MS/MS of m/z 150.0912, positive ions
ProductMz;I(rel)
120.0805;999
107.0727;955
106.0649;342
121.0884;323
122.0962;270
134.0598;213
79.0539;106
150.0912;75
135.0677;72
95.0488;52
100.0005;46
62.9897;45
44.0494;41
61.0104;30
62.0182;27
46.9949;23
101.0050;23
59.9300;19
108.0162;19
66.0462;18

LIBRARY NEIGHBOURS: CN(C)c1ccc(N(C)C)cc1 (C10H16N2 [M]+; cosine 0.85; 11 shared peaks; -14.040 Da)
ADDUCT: [M+H]+
CANDIDATE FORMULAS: C9H11NO (-0.9 ppm)
FORMULA: C9H11NO
FRAGMENTS: 120.0805 C8H10N+, 107.0727 C7H9N+, 106.0649 C7H8N+
CLASS: Benzene and substituted derivatives / Benzoyl derivatives
SMILES: c1cc(C=O)ccc1N(C)C
NAME: 4-(DIMETHYLAMINO)BENZALDEHYDE
INSTRUMENT: Orbitrap ID-X
COLLISION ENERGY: NCE 45
